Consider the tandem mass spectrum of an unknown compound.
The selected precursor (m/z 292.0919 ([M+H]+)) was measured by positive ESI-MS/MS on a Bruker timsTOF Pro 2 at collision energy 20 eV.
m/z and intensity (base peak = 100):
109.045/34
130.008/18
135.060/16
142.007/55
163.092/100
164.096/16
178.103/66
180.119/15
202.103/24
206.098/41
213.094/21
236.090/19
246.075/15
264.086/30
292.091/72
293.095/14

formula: C14H14FN3OS
smiles: O=C(c1csnn1)N1CCCC1Cc1cccc(F)c1
